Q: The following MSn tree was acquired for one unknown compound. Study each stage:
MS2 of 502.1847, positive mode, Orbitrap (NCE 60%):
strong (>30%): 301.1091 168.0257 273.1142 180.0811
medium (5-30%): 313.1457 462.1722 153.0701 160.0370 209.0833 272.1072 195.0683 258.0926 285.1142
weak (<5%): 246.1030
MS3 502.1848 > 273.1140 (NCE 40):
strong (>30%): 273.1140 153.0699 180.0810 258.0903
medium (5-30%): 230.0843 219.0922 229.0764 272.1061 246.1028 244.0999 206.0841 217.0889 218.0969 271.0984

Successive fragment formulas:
C28H23F3N5O+ -(C11H10F3NO)-> C17H13N4+
adduct	[M+H]+
formula	C28H22F3N5O
name	FGFR1/DDR2 inhibitor 1
smiles	Cc1ccc(C(=O)Nc2cccc(C(F)(F)F)c2)cc1-c1ccc2c(-c3cnn(C4CC4)c3)n[nH]c2c1
